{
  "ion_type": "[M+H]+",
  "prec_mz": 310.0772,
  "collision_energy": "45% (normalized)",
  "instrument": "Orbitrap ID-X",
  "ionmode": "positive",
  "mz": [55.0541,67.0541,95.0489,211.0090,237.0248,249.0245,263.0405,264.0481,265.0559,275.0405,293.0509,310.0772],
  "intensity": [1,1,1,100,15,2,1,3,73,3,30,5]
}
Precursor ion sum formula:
C14H17ClN3OS+
What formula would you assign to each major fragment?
293.0509 C14H14ClN2OS+; 265.0559 C13H14ClN2S+; 264.0481 C13H13ClN2S+; 237.0248 C11H10ClN2S+; 211.0090 C9H8ClN2S+
Which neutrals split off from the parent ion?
H3N (ammonia) to 293.0509, CH3NO (formamide (or NH3 + CO)) to 265.0559
What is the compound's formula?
C14H16ClN3OS
Write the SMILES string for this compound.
Cc1cc(Cl)cc2sc(N3CCC(C(N)=O)CC3)nc12
Which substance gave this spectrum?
1-(6-Chloro-4-methyl-1,3-benzothiazol-2-yl)piperidine-4-carboxamide
